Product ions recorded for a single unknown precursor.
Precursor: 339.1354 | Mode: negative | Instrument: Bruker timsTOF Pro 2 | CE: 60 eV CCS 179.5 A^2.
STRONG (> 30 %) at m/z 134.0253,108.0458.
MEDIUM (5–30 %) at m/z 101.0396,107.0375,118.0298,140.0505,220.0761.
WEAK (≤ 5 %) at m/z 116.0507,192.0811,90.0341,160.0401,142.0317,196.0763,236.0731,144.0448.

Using [M-H]-, the arithmetic 339.1354 + 1.0073 gives 340.1427 Da for M.
Even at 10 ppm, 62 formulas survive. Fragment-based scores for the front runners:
C12H20N8O2S -0.9 ppm, 100%
C19H20N2O4 +1.1 ppm, 100%
C13H21N6O3P +4.1 ppm, 100%
C12H17FN8O3 +5.6 ppm, 100%
Candidate C19H20N2O4 preferred (+1.1 ppm, RDBE 11); candidates such as C12H20N8O2S achieve the same coverage only with more heteroatom kinds.
Candidate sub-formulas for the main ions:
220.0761 C15H10NO-, loss of C4H9NO3
140.0505 C10H6N-, loss of C9H13NO4
134.0253 C7H4NO2-, loss of C12H15NO2
118.0298 C7H4NO-, loss of C12H15NO3
108.0458 C6H6NO-, loss of C13H13NO3
107.0375 C6H5NO-, loss of C13H14NO3
101.0396 C8H5-, loss of C11H14N2O4
Confirmed: O=C(Nc1ccccc1O)C(Cc1ccccc1)N1CCCOC1=O (C19H20N2O4).
